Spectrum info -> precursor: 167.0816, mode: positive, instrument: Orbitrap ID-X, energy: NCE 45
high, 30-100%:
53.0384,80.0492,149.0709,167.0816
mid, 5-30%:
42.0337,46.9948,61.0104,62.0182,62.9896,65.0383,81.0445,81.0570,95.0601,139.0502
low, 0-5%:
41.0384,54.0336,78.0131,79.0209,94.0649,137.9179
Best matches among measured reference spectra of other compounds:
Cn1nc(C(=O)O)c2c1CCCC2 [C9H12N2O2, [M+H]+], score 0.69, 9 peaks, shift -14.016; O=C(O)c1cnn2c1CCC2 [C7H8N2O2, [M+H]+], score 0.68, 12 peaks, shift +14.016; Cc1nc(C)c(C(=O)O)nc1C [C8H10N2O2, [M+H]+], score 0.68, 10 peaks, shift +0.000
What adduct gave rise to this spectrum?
[M+H]+
Which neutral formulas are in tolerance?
C8H10N2O2 (+0.6 ppm)
What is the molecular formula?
C8H10N2O2
Rings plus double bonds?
5
Structure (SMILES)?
Cn1nc(C(=O)O)cc1C1CC1
